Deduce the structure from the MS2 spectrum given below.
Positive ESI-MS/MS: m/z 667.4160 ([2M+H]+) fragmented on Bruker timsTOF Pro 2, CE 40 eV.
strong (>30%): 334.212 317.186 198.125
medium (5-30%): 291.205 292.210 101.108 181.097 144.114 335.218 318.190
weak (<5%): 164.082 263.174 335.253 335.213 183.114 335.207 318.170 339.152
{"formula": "C18H27N3O3", "smiles": "Cc1cc(C)c(C)c(OCCC(=O)N2CCCN(C(N)=O)CC2)c1", "name": "4-[3-(2,3,5-trimethylphenoxy)propanoyl]-1,4-diazepane-1-carboxamide"}
